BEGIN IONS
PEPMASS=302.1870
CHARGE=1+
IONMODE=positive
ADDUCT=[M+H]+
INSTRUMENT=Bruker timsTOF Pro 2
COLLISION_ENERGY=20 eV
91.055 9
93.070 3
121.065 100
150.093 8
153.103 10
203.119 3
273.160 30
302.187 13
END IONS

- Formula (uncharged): C17H23N3O2
- What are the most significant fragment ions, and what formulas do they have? 273.160 C16H21N2O2+; 153.103 C8H13N2O+; 150.093 C9H12NO+; 121.065 C8H9O+; 91.055 C7H7+
- Which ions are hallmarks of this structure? 91.055 = benzyl/tropylium
- Structure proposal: COc1ccccc1CNCC1CCOC1c1ccnn1C
